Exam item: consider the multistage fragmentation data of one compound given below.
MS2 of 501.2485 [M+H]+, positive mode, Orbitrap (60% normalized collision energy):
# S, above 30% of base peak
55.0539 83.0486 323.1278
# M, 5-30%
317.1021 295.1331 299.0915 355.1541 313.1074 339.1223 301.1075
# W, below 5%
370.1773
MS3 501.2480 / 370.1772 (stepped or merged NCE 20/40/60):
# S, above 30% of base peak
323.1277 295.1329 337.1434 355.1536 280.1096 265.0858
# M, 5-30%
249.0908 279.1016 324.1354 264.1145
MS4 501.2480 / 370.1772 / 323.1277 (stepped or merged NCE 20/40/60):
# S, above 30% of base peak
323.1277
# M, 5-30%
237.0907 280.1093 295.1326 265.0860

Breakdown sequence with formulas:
C28H37O8+, minus C6H11O3 gives C22H26O5+, minus C2H7O gives C20H19O4+
formula: C28H36O8
np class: Shikimates and Phenylpropanoids; Lignans; Dibenzocyclooctadienes lignans
smiles: COc1c(OC)cc2c(c1OC)-c1c(cc(OC)c(OC)c1OC(=O)C(C)=CC)CC(C)C(C)(O)C2
